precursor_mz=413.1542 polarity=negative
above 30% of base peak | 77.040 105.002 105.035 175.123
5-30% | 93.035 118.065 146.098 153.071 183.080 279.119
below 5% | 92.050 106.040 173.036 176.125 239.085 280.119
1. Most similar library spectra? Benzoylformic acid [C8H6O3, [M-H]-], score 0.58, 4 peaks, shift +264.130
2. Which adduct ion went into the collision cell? [M-H]-
3. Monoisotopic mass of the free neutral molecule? 414.1613
4. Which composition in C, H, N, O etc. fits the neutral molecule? C22H26N2O4S
5. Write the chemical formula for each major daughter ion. 105.035 C7H5O-; 105.002 C3H5O2S-; 77.040 C6H5-
6. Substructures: amide, sulfonamide, benzene ring, piperidine
7. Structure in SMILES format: O=C(NC1CCN(S(=O)(=O)C2CC2)CC1)C(Oc1ccccc1)c1ccccc1
8. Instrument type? Bruker timsTOF Pro 2
9. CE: 40 eV
10. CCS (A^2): 197.8
